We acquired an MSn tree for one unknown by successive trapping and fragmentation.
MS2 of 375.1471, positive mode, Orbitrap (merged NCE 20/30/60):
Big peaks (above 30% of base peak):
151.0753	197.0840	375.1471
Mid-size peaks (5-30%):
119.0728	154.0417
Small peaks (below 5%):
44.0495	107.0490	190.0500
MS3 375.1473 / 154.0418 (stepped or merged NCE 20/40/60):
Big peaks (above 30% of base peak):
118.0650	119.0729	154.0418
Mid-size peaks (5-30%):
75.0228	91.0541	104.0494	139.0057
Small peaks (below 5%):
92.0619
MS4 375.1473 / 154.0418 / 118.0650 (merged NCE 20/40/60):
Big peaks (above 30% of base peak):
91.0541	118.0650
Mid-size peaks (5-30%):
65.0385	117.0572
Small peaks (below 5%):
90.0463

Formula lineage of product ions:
C20H24ClN2O3+, minus C12H15NO3 gives C8H9ClN+, minus ClH gives C8H8N+
ADDUCT	[M+H]+
FORMULA	C20H23ClN2O3
SMILES	COc1ccc(CC(=O)N2CCN(c3ccc(Cl)cc3)CC2)cc1OC
